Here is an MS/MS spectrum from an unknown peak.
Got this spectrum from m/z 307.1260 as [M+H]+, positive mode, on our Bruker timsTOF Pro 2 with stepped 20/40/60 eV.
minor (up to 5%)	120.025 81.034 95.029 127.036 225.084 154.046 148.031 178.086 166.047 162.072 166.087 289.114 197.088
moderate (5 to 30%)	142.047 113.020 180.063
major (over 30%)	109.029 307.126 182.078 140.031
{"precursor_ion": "C16H17F2N2O2+", "formula": "C16H16F2N2O2", "smiles": "Cc1ccoc1C(=O)NC1CCN(c2ccc(F)cc2F)C1"}
